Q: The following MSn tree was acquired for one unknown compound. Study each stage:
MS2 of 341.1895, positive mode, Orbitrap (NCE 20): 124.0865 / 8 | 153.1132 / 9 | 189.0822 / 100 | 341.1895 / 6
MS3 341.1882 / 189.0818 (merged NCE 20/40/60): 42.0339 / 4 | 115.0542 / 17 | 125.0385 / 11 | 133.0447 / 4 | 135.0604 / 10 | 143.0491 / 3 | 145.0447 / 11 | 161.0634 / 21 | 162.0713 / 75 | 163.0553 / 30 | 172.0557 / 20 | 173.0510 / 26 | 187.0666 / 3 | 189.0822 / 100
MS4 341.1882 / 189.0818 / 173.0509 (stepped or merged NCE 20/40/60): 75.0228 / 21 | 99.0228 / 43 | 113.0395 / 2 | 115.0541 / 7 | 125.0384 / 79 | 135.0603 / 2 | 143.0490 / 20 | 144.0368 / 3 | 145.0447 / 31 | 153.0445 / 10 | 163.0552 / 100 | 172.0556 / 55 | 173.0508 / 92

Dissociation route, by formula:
C18H22FN6+, minus C7H12N4 gives C11H10FN2+, minus CH4 gives C10H6FN2+
Name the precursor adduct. [M+H]+. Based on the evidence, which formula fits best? C18H21FN6. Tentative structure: C(c1nn(CC)nc1C)N1CCc2[nH]cnc2C1c1ccc(F)cc1.
